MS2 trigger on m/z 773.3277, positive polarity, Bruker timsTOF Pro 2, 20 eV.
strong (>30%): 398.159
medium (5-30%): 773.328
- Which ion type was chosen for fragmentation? [2M+Na]+
- Best-fit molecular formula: C21H21N5O2
- Peak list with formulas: 398.159 C21H21N5NaO2+
